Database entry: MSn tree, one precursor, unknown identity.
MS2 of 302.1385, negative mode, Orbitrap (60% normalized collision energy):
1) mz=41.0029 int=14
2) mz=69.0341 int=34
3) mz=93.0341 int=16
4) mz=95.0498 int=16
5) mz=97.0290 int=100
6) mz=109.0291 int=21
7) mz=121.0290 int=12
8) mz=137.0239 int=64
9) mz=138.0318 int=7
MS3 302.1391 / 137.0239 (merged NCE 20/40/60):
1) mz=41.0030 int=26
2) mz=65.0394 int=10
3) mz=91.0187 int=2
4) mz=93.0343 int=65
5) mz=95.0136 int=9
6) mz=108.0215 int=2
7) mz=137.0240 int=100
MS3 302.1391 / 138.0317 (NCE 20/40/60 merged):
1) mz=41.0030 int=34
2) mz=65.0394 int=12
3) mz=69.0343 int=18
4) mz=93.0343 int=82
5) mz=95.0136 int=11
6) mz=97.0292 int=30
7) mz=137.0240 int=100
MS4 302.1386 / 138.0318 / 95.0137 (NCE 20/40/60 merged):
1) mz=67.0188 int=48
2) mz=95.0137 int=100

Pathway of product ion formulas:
C17H20NO4-, minus C10H15NO gives C7H5O3-
C17H20NO4-, minus C10H14NO gives C7H6O3-, minus C2H3O gives C5H3O2-
ADDUCT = [M-H]-
FORMULA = C17H21NO4
SMILES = CC(Cc1ccc(O)cc1)NCC(O)c1cc(O)cc(O)c1
NAME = fenoterol
